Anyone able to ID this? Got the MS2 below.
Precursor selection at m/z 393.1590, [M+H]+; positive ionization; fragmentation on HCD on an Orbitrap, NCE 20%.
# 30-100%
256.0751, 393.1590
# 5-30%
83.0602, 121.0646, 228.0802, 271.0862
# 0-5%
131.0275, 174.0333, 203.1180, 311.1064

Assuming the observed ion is [M+H]+, M is 393.1590 - 1.0073 = 392.1517 Da.
70 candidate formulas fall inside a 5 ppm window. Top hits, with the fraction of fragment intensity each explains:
C21H21ClN6 +0.3 ppm, 99%
C18H24N4O4S -0.3 ppm, 100%
C13H25ClN8O2S +1.9 ppm, 100%
C12H25N8O3PS +2.4 ppm, 100%
Result: C18H24N4O4S (-0.3 ppm, RDBE 9). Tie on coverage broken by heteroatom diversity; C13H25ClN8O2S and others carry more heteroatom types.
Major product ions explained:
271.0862 C10H15N4O3S+, loss of C8H10O
256.0751 C10H14N3O3S+, loss of C8H11NO
228.0802 C9H14N3O2S+, loss of C9H11NO2
121.0646 C8H9O+, loss of C10H16N4O3S
83.0602 C4H7N2+, loss of C14H18N2O4S
Everything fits N-[(3-METHOXYPHENYL)METHYL]-1-[(1-METHYL-1H-IMIDAZOL-4-YL)SULFONYL]PIPERIDINE-4-CARBOXAMIDE, C18H24N4O4S, SMILES COc1cccc(CNC(=O)C2CCN(S(=O)(=O)c3cn(C)cn3)CC2)c1.
